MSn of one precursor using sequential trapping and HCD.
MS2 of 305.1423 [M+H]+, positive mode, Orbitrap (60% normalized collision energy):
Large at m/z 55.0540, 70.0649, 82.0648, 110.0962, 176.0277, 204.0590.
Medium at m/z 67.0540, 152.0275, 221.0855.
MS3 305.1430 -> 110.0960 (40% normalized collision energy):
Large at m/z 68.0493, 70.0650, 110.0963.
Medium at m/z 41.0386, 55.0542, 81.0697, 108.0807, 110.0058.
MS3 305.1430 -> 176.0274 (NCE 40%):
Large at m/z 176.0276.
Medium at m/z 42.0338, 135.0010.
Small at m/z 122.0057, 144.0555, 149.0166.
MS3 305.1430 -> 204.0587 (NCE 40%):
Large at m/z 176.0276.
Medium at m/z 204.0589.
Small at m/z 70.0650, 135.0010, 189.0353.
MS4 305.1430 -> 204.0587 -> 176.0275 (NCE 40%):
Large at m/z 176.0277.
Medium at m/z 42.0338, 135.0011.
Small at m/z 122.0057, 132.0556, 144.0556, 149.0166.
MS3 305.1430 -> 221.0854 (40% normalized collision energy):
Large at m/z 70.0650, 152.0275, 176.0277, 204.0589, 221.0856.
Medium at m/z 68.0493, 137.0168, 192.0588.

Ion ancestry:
C15H21N4OS+ -(C8H9N3OS)-> C7H12N+
C15H21N4OS+ -(C7H15NO)-> C8H6N3S+
C15H21N4OS+ -(C5H11NO)-> C10H10N3S+ -(C2H4)-> C8H6N3S+
C15H21N4OS+ -(C5H8O)-> C10H13N4S+
Formula	C15H20N4OS
Smiles	c1nc(NC2CCN(C3CCOCC3)C2)c2sccc2n1
